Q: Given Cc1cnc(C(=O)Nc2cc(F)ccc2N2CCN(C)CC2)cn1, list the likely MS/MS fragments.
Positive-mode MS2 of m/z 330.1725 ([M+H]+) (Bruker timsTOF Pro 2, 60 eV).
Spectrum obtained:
66.034 (19), 93.045 (100), 95.061 (6), 110.041 (13), 135.049 (6), 136.043 (6), 137.052 (49), 149.052 (12), 150.058 (9), 151.067 (21), 161.051 (9), 163.067 (17), 175.068 (8), 187.067 (10), 188.061 (6), 190.079 (12), 229.089 (27), 241.088 (12), 253.091 (6), 255.105 (13)
CCS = 175.9
